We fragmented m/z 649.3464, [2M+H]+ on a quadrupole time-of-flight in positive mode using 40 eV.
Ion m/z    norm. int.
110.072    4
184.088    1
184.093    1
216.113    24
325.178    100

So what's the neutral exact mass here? 324.1699. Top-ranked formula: C17H20N6O. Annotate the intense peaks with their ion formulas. 325.178 C17H21N6O+; 216.113 C12H14N3O+; 110.072 C5H8N3+. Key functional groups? methoxy, nitrile, pyridine, pyrrolidine. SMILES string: COC1CC(c2nnc3n2CCC3)N(c2ccc(C)c(C#N)n2)C1.
